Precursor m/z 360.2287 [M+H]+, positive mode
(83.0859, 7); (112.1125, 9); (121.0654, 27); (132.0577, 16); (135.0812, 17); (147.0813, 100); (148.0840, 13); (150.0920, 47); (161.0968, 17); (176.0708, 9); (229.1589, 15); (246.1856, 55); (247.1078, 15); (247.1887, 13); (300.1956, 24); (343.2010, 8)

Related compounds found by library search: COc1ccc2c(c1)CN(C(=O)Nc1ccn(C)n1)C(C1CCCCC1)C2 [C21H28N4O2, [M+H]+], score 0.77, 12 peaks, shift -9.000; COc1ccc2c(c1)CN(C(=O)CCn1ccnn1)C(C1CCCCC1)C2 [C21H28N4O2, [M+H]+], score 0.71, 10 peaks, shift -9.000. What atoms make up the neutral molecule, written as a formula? C20H29N3O3. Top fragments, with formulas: 246.1856 C16H24NO+; 150.0920 C9H12NO+; 147.0813 C10H11O+. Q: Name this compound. [3-(3-cyclohexyl-7-methoxy-1,2,3,4-tetrahydroisoquinolin-2-yl)-3-oxopropyl]urea. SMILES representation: COc1ccc2c(c1)CN(C(=O)CCNC(N)=O)C(C1CCCCC1)C2. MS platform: Bruker timsTOF Pro 2. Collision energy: 40 eV. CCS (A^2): 194.2.
